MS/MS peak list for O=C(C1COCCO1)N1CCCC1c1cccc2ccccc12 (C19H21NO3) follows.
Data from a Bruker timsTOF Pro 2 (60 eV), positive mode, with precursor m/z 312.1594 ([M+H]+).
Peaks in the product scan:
- LARGE (30-100%): 165.071 [C13H9+]
- MEDIUM (5-30%): 115.055, 141.071 [C11H9+], 152.063 [C12H8+], 153.071 [C12H9+]
- SMALL (0-5%): 70.066 [C4H8N+], 87.045 [C4H7O2+], 178.079 [C14H10+], 179.086 [C14H11+], 181.102 [C14H13+]
Ion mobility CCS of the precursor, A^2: 171.2
